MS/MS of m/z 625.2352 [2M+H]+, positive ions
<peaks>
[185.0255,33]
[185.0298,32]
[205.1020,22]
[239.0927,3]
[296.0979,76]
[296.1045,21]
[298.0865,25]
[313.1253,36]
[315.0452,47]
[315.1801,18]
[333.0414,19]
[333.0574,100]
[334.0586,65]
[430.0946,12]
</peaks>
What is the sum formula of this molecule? C14H20N2O4S
What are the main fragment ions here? 185.0255 C8H9O3S+
Structure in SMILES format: CCOc1ccc(S(=O)(=O)NC2CCCC2C(N)=O)cc1
MS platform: Bruker timsTOF Pro 2
Which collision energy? 40 eV
Collision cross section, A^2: 237.3
